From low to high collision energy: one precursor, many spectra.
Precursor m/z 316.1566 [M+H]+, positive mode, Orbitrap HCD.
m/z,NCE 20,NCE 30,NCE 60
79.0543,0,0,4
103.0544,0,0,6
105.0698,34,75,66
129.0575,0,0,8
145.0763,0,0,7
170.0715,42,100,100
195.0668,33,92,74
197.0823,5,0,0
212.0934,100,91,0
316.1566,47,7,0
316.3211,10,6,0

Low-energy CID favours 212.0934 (C11H10N5+), whereas high-energy CID favours 170.0715 (C10H8N3+).
1. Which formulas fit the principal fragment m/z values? 212.0934 C11H10N5+; 195.0668 C11H7N4+; 170.0715 C10H8N3+; 105.0698 C8H9+
2. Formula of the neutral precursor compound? C19H17N5
3. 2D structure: CC(N=C(NC#N)Nc1cccc2ncccc12)c1ccccc1
